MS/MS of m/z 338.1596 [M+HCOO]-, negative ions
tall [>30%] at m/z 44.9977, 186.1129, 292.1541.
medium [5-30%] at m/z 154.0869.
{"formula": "C16H23NO4", "fragments": "292.1541 C16H22NO4-, 186.1129 C9H16NO3-, 44.9977 CHO2-", "smiles": "CCCCCC(=O)NC(Cc1ccc(O)cc1)C(=O)OC", "name": "Defensamide", "instrument": "Orbitrap ID-X", "collision_energy": "NCE 15%"}
